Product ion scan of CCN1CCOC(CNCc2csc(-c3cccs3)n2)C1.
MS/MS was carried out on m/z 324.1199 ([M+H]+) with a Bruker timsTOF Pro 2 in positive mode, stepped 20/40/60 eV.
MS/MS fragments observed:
70.995; I=0.24 / 84.081; I=0.02 / 86.097; I=0.04 / 102.092; I=0.08 / 110.006; I=0.19
114.092; I=0.08 / 126.091; I=0.02 / 128.107; I=0.17 / 152.983; I=0.06 / 179.994; I=1.00
181.991; I=0.11 / 211.036; I=0.03 / 324.121; I=0.98
Collision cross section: 167.6
